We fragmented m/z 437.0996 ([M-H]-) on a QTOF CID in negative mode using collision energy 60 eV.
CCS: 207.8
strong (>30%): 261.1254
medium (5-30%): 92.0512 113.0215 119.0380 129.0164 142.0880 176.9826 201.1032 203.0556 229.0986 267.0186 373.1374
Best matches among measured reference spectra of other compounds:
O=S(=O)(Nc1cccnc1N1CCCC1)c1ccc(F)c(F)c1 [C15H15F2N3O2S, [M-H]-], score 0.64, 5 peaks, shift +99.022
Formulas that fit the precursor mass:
C20H20F2N2O5S (+1.8 ppm), C10H21F6N4O6P (-7.8 ppm), C19H20ClFN4O5 (-8.6 ppm), C23H15ClN8 (-9.0 ppm); 297 CHNOPSFCl formulas within 10 ppm
What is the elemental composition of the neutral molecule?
C20H20F2N2O5S
Formula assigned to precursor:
C20H19F2N2O5S-
How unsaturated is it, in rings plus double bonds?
11
Which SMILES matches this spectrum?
COC(=O)C1CCN(C(=O)c2ccc(NS(=O)(=O)c3ccc(F)c(F)c3)cc2)CC1
Which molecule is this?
methyl 1-[4-(3,4-difluorobenzenesulfonamido)benzoyl]piperidine-4-carboxylate
